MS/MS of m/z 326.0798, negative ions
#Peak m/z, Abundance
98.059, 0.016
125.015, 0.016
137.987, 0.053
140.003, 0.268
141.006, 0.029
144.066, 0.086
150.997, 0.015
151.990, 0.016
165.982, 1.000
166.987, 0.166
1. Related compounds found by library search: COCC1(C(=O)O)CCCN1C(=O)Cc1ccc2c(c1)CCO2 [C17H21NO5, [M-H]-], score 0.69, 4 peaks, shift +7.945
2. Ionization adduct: [M-H]-
3. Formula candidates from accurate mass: C15H18ClNO5 (-0.8 ppm), C17H17N3S2 (+2.1 ppm), C10H15F2N3O7 (-2.2 ppm), C8H16Cl2FN9 (-5.8 ppm), C12H23FNO2PS2 (-6.4 ppm); 68 CHNOPSFCl formulas within 10 ppm
4. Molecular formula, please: C15H18ClNO5
5. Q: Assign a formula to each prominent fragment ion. 165.982 C8H3ClO2-; 144.066 C6H10NO3-; 140.003 C7H5ClO-; 137.987 C7H3ClO-
6. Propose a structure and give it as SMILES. c1(OC)ccc(Cl)cc1CC(=O)N1CCOC(CC(=O)O)C1
7. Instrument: Bruker timsTOF Pro 2
8. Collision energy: 60 eV
9. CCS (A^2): 181.6
